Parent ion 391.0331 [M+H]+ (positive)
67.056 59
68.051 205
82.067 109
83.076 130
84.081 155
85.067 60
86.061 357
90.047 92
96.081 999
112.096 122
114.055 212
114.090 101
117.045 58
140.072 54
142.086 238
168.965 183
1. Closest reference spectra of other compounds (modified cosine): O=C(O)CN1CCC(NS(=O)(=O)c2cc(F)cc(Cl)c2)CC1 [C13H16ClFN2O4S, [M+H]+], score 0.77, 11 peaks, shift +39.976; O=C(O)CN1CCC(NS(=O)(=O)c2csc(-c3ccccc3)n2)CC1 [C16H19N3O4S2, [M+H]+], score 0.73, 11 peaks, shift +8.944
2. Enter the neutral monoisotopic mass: 390.0249
3. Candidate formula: C14H19BrN2O4S
4. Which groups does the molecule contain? carboxylic acid, tertiary amine, sulfonamide, benzene ring, piperidine, aryl bromide
5. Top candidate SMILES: Cc1cc(Br)cc(S(=O)(=O)NC2CCN(CC(=O)O)CC2)c1
6. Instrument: Bruker timsTOF Pro 2
7. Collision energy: 60 eV
8. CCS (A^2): 184.1
